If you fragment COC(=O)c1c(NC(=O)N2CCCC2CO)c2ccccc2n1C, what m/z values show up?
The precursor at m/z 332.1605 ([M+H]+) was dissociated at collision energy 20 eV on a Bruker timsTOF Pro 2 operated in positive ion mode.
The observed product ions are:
[(102.0918) 5.2 C5H12NO+ / (128.0710) 15.1 C6H10NO2+ / (145.0769) 2.7 C9H9N2+ / (173.0713) 100.0 C10H9N2O+ / (199.0506) 3.7 C11H7N2O2+ / (205.0978) 24.3 C11H13N2O2+ / (300.1350) 13.5 C16H18N3O3+ / (332.1612) 5.5 C17H22N3O4+]
